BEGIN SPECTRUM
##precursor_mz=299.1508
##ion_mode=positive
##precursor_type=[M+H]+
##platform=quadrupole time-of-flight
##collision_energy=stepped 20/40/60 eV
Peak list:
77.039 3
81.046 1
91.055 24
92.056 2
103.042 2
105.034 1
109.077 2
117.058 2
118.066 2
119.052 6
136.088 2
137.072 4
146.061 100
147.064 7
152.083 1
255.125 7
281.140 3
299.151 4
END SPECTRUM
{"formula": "C16H18N4O2", "smiles": "COc1ccc(CNC2CCOC2c2ccn[nH]2)cc1C#N"}
